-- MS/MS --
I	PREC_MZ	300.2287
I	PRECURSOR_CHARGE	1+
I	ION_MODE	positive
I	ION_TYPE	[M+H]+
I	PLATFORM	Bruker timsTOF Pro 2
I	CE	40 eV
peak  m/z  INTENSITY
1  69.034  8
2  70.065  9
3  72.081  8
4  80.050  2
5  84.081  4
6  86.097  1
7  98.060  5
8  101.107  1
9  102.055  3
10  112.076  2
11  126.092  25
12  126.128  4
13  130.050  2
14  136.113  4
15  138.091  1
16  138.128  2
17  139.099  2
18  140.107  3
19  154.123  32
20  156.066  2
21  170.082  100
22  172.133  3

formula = C15H29N3O3
name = 2-{N-[2-(dimethylamino)ethyl]-1-[1-(2-methylpropyl)pyrrolidin-3-yl]formamido}acetic acid
smiles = CC(C)CN1CCC(C(=O)N(CCN(C)C)CC(=O)O)C1
